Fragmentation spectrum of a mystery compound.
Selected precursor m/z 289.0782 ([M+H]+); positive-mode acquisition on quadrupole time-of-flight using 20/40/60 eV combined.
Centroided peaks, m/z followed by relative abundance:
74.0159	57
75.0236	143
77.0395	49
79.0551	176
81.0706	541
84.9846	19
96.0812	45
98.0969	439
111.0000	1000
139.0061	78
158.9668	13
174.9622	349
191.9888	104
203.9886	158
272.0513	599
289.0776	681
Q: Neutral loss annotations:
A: H3N (ammonia) to 272.0513
Q: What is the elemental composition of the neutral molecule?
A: C12H17ClN2O2S
Q: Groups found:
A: primary amine, sulfonamide, benzene ring, aryl chloride
Q: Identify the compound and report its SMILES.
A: c1(S(=O)(=O)NC2CCCCC2N)ccc(Cl)cc1
